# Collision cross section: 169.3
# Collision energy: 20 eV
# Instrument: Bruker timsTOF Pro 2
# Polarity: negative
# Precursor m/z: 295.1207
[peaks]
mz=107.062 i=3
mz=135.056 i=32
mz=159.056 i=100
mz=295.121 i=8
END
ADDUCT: [M-H]-
FORMULA: C16H16N4O2
SMILES: C(#N)c1ccc(C(=O)NC2(c3ncc[nH]3)CCOC2)c(C)c1
NAME: 4-cyano-N-[3-(1H-imidazol-2-yl)oxolan-3-yl]-2-methylbenzamide
